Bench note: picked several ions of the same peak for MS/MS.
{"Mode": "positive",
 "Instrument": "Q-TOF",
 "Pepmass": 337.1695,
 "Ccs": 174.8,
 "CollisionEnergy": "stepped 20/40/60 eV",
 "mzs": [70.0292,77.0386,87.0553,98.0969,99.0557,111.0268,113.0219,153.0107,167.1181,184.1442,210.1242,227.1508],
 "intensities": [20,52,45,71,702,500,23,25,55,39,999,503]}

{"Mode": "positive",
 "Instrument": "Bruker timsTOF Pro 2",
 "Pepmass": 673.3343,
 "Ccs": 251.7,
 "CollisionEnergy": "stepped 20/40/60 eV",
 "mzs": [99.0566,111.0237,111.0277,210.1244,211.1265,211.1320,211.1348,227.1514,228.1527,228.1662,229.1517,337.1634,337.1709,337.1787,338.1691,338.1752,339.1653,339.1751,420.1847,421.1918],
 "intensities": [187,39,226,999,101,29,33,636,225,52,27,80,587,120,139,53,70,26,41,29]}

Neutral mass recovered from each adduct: 336.1622 from 337.1695 as [M+H]+; 336.1635 from 673.3343 as [2M+H]+.
formula	C16H24N4O2S
fragments	from the [2M+H]+ precursor, 227.1514 C10H19N4O2+; 210.1244 C10H16N3O2+; 111.0277 C6H7S+; 99.0566 C4H7N2O+
smiles	CC(NC(=O)N1CCC(CN2CCNC2=O)CC1)c1ccsc1
